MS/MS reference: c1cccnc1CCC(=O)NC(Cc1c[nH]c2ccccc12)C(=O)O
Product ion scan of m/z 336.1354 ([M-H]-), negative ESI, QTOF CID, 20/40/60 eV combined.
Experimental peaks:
(74.0251 84) "C2H4NO2-", (116.0498 177) "C8H6N-"
(132.0450 41) "C8H6NO-", (142.0661 55) "C10H8N-"
(149.0716 80) "C8H9N2O-", (159.0925 30) "C10H11N2-"
(163.0866 45) "C9H11N2O-", (189.0666 26) "C10H9N2O2-"
(203.0828 666) "C11H11N2O2-", (207.0781 304) "C10H11N2O3-"
(292.1467 143) "C18H18N3O-", (336.1370 1000) "C19H18N3O3-"
